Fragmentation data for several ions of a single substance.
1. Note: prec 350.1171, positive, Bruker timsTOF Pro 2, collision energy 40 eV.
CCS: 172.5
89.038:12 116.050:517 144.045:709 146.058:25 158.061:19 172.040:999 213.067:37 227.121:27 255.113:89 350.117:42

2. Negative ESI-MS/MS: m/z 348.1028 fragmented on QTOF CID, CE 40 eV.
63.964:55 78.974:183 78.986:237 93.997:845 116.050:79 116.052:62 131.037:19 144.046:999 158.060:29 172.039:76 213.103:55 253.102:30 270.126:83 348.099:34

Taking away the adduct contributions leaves 349.1098 from 350.1171 as [M+H]+; 349.1101 from 348.1028 as [M-H]-.
FORMULA: C16H19N3O4S
FRAGMENTS: from the [M-H]- precursor, 270.126 C15H16N3O2-; 144.046 C9H6NO-; 93.997 CH4NO2S-; 78.986 CH3O2S-; 78.974 HNO2S-
SMILES: CS(=O)(=O)NC1CCCN(C(=O)c2cc(O)nc3ccccc23)C1
